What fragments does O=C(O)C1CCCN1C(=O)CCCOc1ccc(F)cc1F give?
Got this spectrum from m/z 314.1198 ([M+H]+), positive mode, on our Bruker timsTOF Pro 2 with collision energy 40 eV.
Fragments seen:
strong (>30%): 116.0715 [C5H10NO2+] 184.0978 70.0665 [C4H8N+] 114.0559 [C5H8NO2+] 143.0312 [C7H5F2O+] 157.0471 [C8H7F2O+]
medium (5-30%): 129.0155 [C6H3F2O+] 115.0370 [C6H5F2+] 69.0350 [C4H5O+] 199.0574 [C10H9F2O2+] 101.0204 [C5H3F2+]
weak (<5%): 138.0925 171.0622 [C9H9F2O+] 137.0410 113.0208 [C6H3F2+] 109.0458
